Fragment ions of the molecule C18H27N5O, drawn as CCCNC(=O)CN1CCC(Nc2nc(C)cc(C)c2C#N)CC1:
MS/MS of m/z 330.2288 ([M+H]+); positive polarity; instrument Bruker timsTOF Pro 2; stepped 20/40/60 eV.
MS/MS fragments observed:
# Major [above 30% of base peak]
96.082 [C6H10N+], 183.150 [C10H19N2O+], 200.119 [C12H14N3+], 330.229 [C18H28N5O+]
# Moderate [5-30%]
72.081 [C4H10N+], 84.081 [C5H10N+], 124.076 [C7H10NO+], 129.103 [C6H13N2O+], 148.088 [C8H10N3+], 185.096, 243.161 [C14H19N4+]
# Minor [below 5%]
98.097 [C6H12N+], 131.061 [C8H7N2+], 160.088 [C9H10N3+], 186.103 [C11H12N3+], 214.134 [C13H16N3+]
